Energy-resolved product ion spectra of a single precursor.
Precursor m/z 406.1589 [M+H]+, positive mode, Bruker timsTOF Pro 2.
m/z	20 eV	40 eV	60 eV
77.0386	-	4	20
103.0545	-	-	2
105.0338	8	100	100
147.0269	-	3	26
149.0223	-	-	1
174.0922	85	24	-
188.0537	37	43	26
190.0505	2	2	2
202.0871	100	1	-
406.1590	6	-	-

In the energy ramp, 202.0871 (C12H12NO2+) starts as the base peak and 105.0338 (C7H5O+) ends as it.
Give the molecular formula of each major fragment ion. 202.0871 C12H12NO2+; 188.0537 C11H10NS+; 174.0922 C11H12NO+; 105.0338 C7H5O+; 77.0386 C6H5+
Which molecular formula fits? C23H23N3O2S
Resolved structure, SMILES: Cc1nc(-c2ccc(CNC(=O)C3CCCN3C(=O)c3ccccc3)cc2)cs1
